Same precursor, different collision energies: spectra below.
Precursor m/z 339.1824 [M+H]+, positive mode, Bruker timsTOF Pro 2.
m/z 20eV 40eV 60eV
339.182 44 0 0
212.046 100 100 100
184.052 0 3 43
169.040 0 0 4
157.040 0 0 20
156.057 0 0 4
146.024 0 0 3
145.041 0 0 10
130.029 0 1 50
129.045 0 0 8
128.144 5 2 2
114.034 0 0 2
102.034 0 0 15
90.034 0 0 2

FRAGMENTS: 212.046 C11H6N3O2+; 184.052 C10H6N3O+
FORMULA: C19H22N4O2
SMILES: CCC1CCCN(C(=O)c2c[nH]n3c2nc(=O)c2ccccc23)CC1
